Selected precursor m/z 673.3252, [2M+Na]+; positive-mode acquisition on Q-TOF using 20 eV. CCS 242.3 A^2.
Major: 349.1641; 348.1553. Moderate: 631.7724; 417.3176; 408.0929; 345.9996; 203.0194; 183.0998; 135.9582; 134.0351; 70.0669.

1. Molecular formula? C20H23NO3
2. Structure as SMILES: c1ccccc1C(C)(C)C(=O)N(C)Cc1ccc(C(=O)OC)cc1
